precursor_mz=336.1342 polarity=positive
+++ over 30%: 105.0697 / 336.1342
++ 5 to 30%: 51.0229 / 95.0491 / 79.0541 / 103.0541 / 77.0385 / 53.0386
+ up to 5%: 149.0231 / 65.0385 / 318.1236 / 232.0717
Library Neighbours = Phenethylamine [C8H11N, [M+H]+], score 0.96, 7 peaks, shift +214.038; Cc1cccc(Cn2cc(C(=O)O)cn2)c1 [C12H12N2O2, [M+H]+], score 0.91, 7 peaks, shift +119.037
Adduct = [M+H]+
Formula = C19H17N3O3
Rdbe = 13
Smiles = Cc1ccccc1Cn1ccc(NC(=O)c2ccc3c(c2)OCO3)n1
Instrument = Orbitrap ID-X, MSn scans merged into one pseudo-MS2
Collision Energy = merged NCE 20/30/40/60
